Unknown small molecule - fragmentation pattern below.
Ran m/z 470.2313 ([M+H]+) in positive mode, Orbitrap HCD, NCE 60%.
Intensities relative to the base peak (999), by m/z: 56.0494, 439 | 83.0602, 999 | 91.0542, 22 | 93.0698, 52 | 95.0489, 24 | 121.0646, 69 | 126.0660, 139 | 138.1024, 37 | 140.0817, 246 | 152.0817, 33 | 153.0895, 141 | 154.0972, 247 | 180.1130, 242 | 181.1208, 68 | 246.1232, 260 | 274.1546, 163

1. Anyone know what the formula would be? C25H32ClN5O2
2. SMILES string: CCc1nn(CCCN2CCN(c3cccc(Cl)c3)CC2)c(=O)n1CCOc1ccccc1
3. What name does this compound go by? nefazodone
